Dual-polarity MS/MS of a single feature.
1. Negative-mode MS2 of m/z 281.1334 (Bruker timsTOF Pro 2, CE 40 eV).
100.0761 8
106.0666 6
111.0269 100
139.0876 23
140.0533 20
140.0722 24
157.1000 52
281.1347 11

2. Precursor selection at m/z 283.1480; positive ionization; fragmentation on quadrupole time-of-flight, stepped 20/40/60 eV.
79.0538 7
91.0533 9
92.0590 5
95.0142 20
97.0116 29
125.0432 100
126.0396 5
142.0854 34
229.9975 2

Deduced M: 282.1407 from 281.1334 as [M-H]-; 282.1407 from 283.1480 as [M+H]+.
Question: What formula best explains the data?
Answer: C14H22N2O2S
Question: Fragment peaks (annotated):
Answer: from the [M-H]- precursor, 157.1000 C7H13N2O2-; 140.0722 C7H10NO2-; 140.0533 C7H10NS-; 139.0876 C7H11N2O-; 111.0269 C6H7S-
Question: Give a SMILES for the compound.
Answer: s1ccc(CC)c1CNC(=O)CNC(=O)C(C)(C)C
